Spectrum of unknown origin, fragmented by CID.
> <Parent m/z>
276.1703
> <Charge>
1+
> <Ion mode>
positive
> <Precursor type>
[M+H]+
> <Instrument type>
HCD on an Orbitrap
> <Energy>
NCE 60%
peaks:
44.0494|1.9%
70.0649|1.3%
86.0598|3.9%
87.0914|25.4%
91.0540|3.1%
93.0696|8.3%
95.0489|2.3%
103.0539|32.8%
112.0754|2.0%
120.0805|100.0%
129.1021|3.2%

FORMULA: C15H21N3O2
SMILES: CC(=O)N1CCN(C(=O)C(N)Cc2ccccc2)CC1
